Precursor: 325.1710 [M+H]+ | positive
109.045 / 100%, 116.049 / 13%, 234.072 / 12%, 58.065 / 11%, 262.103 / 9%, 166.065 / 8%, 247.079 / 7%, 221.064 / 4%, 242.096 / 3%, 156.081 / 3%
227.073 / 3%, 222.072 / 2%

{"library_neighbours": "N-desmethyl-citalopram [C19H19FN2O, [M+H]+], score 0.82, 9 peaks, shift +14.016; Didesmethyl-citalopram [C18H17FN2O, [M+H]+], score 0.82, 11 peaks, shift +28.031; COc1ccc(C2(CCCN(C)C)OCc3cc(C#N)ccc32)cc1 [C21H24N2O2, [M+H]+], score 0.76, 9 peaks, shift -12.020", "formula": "C20H21FN2O", "diagnostic_ions": "109.045 = fluorobenzyl, 58.065 = dimethyliminium", "groups": "tertiary amine; nitrile; benzene ring; aryl fluoride", "name": "Escitalopram", "smiles": "CN(C)CCCC1(c2ccc(F)cc2)OCc2cc(C#N)ccc21", "instrument": "Orbitrap ID-X", "collision_energy": "NCE 45%"}
